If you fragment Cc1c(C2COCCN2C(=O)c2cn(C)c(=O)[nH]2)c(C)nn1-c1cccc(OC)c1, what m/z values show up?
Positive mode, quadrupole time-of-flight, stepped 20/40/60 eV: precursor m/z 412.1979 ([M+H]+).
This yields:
# S above 30% of base peak
125.035 [C5H5N2O2+] 210.087 [C9H12N3O3+]
# M 5-30%
203.118 [C12H15N2O+] 412.199 [C21H26N5O4+] 245.129 [C14H17N2O2+] 168.077 [C7H10N3O2+] 124.051 [C5H6N3O+] 148.076 [C9H10NO+]
